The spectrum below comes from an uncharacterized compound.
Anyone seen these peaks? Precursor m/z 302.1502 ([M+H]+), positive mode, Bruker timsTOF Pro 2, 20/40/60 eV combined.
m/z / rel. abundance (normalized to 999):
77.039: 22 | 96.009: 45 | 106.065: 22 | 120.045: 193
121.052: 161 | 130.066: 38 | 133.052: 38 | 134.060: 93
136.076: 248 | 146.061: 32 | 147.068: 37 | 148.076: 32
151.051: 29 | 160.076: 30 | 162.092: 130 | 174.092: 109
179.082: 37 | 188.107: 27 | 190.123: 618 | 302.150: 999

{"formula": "C16H19N3O3", "smiles": "N1(c2ccccc2OC)CCC(NC(=O)c2ccon2)CC1"}
